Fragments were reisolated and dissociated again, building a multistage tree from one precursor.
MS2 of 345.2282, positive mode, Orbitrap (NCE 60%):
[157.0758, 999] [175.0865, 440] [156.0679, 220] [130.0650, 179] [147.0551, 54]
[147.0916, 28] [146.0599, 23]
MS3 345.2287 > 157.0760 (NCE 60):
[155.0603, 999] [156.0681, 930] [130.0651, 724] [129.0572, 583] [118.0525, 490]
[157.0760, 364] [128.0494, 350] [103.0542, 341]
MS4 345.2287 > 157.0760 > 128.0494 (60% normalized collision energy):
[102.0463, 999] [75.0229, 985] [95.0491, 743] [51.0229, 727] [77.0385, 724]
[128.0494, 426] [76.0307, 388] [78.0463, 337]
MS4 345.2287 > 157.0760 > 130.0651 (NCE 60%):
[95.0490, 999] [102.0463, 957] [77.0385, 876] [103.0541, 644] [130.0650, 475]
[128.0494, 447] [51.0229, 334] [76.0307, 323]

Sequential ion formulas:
C19H29N4O2+ -(C9H20N2O2)-> C10H9N2+ -(CH3N)-> C9H6N+
C19H29N4O2+ -(C9H20N2O2)-> C10H9N2+ -(CHN)-> C9H8N+
{"adduct": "[M+H]+", "formula": "C19H28N4O2", "smiles": "CC(C)C(=O)NC1CCCN(C(=O)c2cccnc2N2CCCC2)C1"}
